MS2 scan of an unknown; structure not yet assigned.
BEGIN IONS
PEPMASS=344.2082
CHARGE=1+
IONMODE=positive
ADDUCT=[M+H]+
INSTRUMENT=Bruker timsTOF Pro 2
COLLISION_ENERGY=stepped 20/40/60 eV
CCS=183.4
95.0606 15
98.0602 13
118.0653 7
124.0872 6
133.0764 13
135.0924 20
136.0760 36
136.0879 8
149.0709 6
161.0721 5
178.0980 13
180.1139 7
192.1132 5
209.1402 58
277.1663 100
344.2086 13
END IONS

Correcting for [M+H]+, the parent compound comes out at 344.2082 - 1.0073 = 343.2009 Da.
Within 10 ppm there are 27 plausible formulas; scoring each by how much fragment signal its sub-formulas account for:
C18H25N5O2 +0.3 ppm, 100%
C13H26ClN9 +2.8 ppm, 94%
C15H26FN5O3 -3.0 ppm, 68%
The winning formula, C18H25N5O2, shows a +0.3 ppm deviation and RDBE 9.
Main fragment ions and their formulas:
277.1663 C14H21N4O2+, loss of C4H5N
209.1402 C10H17N4O+, loss of C8H9NO
178.0980 C9H12N3O+, loss of C9H14N2O
136.0879 C7H10N3+, loss of C11H16N2O2
136.0760 C8H10NO+, loss of C10H16N4O
135.0924 C8H11N2+, loss of C10H15N3O2
133.0764 C8H9N2+, loss of C10H17N3O2
98.0602 C5H8NO+, loss of C13H18N4O
95.0606 C5H7N2+, loss of C13H19N3O2
The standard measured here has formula C18H25N5O2 and structure CNC(=O)C1CN(C(=O)CCCn2cccc2)CC1c1cnn(C)c1.
FYI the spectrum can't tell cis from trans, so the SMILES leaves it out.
